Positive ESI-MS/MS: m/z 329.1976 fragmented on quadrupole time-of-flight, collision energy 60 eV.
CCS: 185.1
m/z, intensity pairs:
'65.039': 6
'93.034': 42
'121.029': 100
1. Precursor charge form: [M+H]+
2. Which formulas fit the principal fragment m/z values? 121.029 C7H5O2+, 93.034 C6H5O+, 65.039 C5H5+
3. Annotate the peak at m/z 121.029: C7H5O2+
4. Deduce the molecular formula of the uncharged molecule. C18H24N4O2
5. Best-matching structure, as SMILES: CCCOc1ccc(C(=O)N2CCCC(c3nncn3C)C2)cc1
6. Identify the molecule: 3-(4-methyl-4H-1,2,4-triazol-3-yl)-1-(4-propoxybenzoyl)piperidine
